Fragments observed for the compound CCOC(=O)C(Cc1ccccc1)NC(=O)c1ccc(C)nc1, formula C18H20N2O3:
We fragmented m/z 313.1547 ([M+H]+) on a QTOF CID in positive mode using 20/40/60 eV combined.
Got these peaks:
**Medium, 5–30 %** 92.049 122.060 148.064 212.107
**Tall, > 30 %** 93.057 120.045 239.118 313.155
Collision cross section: 180.2
